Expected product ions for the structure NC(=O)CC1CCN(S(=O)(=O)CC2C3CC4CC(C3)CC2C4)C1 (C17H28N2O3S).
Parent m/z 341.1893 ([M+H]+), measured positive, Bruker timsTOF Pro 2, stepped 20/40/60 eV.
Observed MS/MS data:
mass/charge,Height
341.190,1.00
149.133,0.63
112.077,0.58
324.163,0.48
93.071,0.24
129.103,0.22
81.070,0.21
107.086,0.20
79.055,0.14
68.050,0.10
67.055,0.09
91.055,0.09
77.039,0.08
Ion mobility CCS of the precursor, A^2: 181.8
